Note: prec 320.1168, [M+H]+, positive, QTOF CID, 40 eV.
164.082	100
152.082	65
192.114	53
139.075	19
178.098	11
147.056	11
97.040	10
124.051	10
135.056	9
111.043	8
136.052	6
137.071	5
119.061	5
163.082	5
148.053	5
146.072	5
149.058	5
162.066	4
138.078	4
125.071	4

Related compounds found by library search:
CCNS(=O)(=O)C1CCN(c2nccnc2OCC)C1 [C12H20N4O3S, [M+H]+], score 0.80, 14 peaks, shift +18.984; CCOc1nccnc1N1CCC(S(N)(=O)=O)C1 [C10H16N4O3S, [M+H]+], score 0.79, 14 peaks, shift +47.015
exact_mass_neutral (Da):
319.1088
Based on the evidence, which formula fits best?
C16H18ClN3O2
Annotate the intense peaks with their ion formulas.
192.114 C10H14N3O+, 178.098 C9H12N3O+, 164.082 C8H10N3O+, 152.082 C7H10N3O+, 147.056 C8H7N2O+, 135.056 C7H7N2O+, 124.051 C5H6N3O+, 97.040 C4H5N2O+
Predicted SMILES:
CCn1ccnc(N2CCC(Oc3ccccc3Cl)C2)c1=O
